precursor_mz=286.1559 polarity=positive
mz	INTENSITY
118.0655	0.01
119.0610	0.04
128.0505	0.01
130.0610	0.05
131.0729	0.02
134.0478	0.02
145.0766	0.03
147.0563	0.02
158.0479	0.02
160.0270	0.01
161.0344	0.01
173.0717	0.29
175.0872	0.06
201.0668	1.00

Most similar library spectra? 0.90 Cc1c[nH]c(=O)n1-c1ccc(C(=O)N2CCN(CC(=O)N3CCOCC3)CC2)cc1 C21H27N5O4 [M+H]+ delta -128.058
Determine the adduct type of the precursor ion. [M+H]+
Neutral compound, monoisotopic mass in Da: 285.1477
Formula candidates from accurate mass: C11H22F3N3S (-0.1 ppm), C10H25Cl2N5 (-0.3 ppm), C16H19N3O2 (+3.1 ppm), C8H23N5O4S (+5.4 ppm), C12H25ClFNO3 (-7.3 ppm); 20 CHNOPSFCl formulas within 10 ppm
What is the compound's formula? C16H19N3O2
What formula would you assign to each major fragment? 201.0668 C11H9N2O2+; 175.0872 C10H11N2O+; 173.0717 C10H9N2O+
Substructures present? amide; benzene ring; imidazole
What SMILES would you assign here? O=c1[nH]c2ccc(C(=O)NCCC(=C)C)cc2n1C1CC1
Structure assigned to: 3-cyclopropyl-N-(3-methylbut-3-en-1-yl)-2-oxo-2,3-dihydro-1H-1,3-benzodiazole-5-carboxamide
MS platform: Bruker timsTOF Pro 2
Which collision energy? 40 eV
Collision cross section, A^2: 171.2
